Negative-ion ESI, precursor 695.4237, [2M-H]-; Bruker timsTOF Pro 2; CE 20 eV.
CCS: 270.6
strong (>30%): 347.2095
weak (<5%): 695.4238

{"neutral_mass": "348.2161", "formula": "C18H28N4O3", "precursor_ion": "C36H55N8O6-"}
